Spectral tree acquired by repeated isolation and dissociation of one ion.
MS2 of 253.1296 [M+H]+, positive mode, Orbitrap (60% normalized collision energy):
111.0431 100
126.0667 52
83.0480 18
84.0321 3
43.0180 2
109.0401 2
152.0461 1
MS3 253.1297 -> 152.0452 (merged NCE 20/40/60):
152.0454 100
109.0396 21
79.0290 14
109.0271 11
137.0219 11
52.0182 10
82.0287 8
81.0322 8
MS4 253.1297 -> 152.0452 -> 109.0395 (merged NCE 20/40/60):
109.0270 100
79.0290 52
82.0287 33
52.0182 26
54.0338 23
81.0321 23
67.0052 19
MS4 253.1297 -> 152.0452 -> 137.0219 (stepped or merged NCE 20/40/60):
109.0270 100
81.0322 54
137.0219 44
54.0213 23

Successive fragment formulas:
C11H17N4O3+ -(C5H11NO)-> C6H6N3O2+ -(CHNO)-> C5H5N2O+
C11H17N4O3+ -(C5H11NO)-> C6H6N3O2+ -(CH3)-> C5H3N3O2+
{"formula": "C11H16N4O3", "smiles": "COc1cncnc1NC(=O)NC1(C)CCOC1"}
